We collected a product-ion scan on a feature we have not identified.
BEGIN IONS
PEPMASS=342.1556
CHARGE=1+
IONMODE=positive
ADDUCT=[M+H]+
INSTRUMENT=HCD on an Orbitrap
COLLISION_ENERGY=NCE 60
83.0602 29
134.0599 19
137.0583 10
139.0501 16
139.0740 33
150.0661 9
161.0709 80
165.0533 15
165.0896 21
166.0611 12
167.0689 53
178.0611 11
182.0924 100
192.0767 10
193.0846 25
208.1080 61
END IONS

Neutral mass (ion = [M+H]+): 342.1556 - 1.0073 = 341.1483 Da.
There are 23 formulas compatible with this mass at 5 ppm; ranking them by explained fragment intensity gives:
C17H19N5O3 -1.4 ppm, 100%
C11H20N9O2P +1.7 ppm, 100%
C14H20FN5O4 -4.7 ppm, 100%
C12H20ClN9O +1.1 ppm, 97%
C11H25Cl2N7O -4.2 ppm, 67%
Tie-break: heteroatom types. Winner C17H19N5O3 (-1.4 ppm, RDBE 11); runner-up C11H20N9O2P needs more element kinds.
Product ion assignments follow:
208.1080 C10H14N3O2+, loss of C7H6N2O
193.0846 C9H11N3O2+, loss of C8H9N2O
182.0924 C8H12N3O2+, loss of C9H8N2O
167.0689 C7H9N3O2+, loss of C10H11N2O
165.0896 C8H11N3O+, loss of C9H9N2O2
161.0709 C9H9N2O+, loss of C8H11N3O2
139.0740 C6H9N3O+, loss of C11H11N2O2
139.0501 C6H7N2O2+, loss of C11H13N3O
83.0602 C4H7N2+, loss of C13H13N3O3
Portions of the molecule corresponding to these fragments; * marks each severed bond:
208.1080 *CCN(CC*)c1nc(OC)cc(OC)n1
139.0501 *c1nc(OC)cc(OC)n1
83.0602 *N1CCN(*)CC1
The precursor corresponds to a C17H19N5O3 species with structure COc1cc(OC)nc(N2CCN(c3nc4ccccc4o3)CC2)n1.
